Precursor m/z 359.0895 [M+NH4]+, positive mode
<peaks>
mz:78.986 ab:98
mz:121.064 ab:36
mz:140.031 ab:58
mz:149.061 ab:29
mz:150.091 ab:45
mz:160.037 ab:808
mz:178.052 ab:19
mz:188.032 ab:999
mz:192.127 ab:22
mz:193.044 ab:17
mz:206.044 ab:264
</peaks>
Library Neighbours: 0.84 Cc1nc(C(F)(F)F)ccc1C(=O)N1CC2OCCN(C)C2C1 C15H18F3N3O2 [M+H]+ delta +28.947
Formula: C12H14F3NO5S
Fragments: 188.032 C8H5F3NO+, 160.037 C7H5F3N+, 140.031 C7H4F2N+, 78.986 CH3O2S+
Smiles: C(=O)(O)c1cc(NS(=O)(=O)CC(C)OC)cc(C(F)(F)F)c1
Instrument: Bruker timsTOF Pro 2
Collision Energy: 40 eV
Ccs: 178.0
